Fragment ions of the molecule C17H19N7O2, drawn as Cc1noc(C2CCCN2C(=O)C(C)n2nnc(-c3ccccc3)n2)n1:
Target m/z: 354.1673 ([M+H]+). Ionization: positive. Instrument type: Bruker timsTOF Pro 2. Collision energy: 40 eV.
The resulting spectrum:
* (70.065, 15) C4H8N+
* (81.034, 7) C5H5O+
* (82.029, 3) C4H4NO+
* (83.024, 100) C3H3N2O+
* (96.081, 12) C6H10N+
* (104.050, 17) C7H6N+
* (108.081, 4) C7H10N+
* (111.092, 4) C6H11N2+
* (121.077, 3) C7H9N2+
* (137.071, 5) C7H9N2O+
* (139.087, 3) C7H11N2O+
* (145.077, 4)
* (151.087, 8)
* (152.084, 6) C7H10N3O+
* (164.119, 6) C9H14N3+
* (180.077, 7) C8H10N3O2+
CCS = 183.5
